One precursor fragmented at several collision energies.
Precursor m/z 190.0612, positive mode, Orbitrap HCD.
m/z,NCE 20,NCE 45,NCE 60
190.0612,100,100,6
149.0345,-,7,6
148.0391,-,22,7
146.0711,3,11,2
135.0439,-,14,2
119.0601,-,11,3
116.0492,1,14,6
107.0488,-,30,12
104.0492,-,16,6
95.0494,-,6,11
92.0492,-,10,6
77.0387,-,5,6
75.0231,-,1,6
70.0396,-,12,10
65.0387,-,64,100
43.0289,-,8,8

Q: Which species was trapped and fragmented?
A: [M+H]+
Q: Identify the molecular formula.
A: C9H7N3O2
Q: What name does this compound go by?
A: 4-(4H-1,2,4-triazol-4-yl)benzoic acid
Q: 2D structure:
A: c1cc(-n2cnnc2)ccc1C(=O)O
